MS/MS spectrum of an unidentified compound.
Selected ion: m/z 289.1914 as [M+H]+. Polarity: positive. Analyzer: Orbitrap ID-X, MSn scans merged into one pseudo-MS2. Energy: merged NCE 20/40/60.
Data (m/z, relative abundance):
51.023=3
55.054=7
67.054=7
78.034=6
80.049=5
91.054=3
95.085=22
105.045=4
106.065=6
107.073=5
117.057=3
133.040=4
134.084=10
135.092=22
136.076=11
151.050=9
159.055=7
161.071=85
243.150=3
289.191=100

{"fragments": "161.071 C9H9N2O+; 135.092 C8H11N2+; 95.085 C7H11+", "formula": "C17H24N2O2", "groups": "amide; methoxy; pyridine", "smiles": "COCC1(C(=O)Nc2cnc3c(c2)CCC3)CCCCC1"}
